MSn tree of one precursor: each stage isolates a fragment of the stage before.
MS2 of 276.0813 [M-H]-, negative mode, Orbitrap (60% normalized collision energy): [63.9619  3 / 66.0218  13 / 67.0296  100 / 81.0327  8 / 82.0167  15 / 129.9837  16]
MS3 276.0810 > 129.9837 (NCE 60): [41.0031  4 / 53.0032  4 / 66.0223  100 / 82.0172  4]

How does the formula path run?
C13H14N3O2S- -(C10H12N)-> C3H2N2O2S-
- Identify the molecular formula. C13H15N3O2S
- Structure, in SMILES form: O=S(=O)(NC1CCCc2ccccc21)c1cn[nH]c1
